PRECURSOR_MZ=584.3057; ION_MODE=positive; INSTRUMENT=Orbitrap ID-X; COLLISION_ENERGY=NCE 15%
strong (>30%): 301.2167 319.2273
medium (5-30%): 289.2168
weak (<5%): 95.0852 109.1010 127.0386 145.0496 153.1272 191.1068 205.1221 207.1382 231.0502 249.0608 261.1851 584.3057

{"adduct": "[M+NH4]+", "neutral_mass": "566.2727", "candidate_formulas": "C19H40F2N6O11 (-0.8 ppm), C29H42O11 (-1.5 ppm), C28H49Cl2FN2S2 (+3.6 ppm); 196 CHNOPSFCl formulas within 5 ppm", "formula": "C29H42O11", "precursor_ion": "C29H46NO11+", "class": "Terpene glycosides", "smiles": "C=C1CCC2C(C)(COC3OC(COC(=O)CC(=O)O)C(O)C(O)C3O)CCCC2(C)C1CCC1=CCOC1=O"}
